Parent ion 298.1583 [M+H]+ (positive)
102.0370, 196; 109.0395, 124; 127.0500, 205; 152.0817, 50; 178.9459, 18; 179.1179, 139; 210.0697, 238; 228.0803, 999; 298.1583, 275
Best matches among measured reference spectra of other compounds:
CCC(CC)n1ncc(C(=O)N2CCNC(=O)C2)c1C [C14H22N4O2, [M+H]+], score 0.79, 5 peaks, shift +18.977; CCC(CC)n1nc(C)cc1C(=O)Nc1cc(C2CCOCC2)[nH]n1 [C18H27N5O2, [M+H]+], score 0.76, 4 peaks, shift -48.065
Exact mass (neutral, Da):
297.1511
Which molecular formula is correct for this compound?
C14H23N3O2S
MS2 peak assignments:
228.0803 C9H14N3O2S+; 210.0697 C9H12N3OS+; 179.1179 C10H15N2O+; 152.0817 C7H10N3O+; 109.0395 C5H5N2O+; 102.0370 C4H8NS+
What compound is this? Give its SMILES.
CCC(CC)n1nc(C)cc1C(=O)N1CC[S+]([O-])CC1
Which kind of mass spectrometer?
Orbitrap ID-X
CE:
NCE 20
